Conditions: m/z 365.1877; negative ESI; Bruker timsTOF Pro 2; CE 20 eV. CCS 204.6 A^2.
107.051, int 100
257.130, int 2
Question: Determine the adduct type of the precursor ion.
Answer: [M-H]-
Question: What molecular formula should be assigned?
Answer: C22H26N2O3
Question: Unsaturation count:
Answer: 11
Question: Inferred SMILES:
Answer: c1cc(NC(=O)CCCOc2ccc(C)cc2)ccc1C(=O)N1CCCC1
